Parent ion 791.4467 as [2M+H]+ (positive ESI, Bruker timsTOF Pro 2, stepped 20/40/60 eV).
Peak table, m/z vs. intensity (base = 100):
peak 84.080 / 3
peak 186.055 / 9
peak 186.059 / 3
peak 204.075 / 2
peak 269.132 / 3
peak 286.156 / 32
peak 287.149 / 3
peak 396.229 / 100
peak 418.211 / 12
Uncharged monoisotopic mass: 395.2209. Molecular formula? C23H29N3O3. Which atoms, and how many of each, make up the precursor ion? C46H59N6O6+. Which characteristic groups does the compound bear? amide, benzene ring, piperidine. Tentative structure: c1ccccc1-c1oc(C)nc1C(=O)N1CCC(NC(=O)CC2CCCC2)CC1. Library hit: 2-cyclopentyl-N-[1-(2-methyl-5-phenyl-1,3-oxazole-4-carbonyl)piperidin-4-yl]acetamide.
